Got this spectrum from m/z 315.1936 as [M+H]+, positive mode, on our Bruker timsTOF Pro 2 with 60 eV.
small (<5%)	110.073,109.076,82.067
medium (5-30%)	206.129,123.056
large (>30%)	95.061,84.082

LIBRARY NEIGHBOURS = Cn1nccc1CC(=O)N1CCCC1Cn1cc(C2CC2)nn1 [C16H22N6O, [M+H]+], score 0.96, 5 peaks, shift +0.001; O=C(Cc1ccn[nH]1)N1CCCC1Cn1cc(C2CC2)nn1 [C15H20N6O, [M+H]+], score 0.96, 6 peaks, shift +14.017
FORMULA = C16H22N6O
FRAGMENTS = 123.056 C6H7N2O+, 95.061 C5H7N2+, 84.082 C5H10N+
SMILES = Cn1ccc(CC(=O)N2CCCC2Cn2cc(C3CC3)nn2)n1
